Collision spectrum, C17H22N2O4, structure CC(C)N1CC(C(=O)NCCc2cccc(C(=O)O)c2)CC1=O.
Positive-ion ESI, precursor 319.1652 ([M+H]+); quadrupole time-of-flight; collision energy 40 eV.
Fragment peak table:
LARGE (above 30% of base peak): [84.045 [C4H6NO+], 105.071 [C8H9+], 131.050 [C9H7O+], 133.065 [C9H9O+], 148.077 [C9H10NO+], 301.156 [C17H21N2O3+]]
MEDIUM (5-30%): [70.066 [C4H8N+], 72.082 [C4H10N+], 103.055 [C8H7+], 124.076 [C7H10NO+], 126.092 [C7H12NO+], 149.060 [C9H9O2+], 152.071 [C8H10NO2+], 159.081 [C11H11O+], 184.077 [C12H10NO+], 186.092 [C12H12NO+], 202.087 [C12H12NO2+], 216.102 [C13H14NO2+], 230.082 [C13H12NO3+], 259.108 [C14H15N2O3+]]
CCS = 168.3
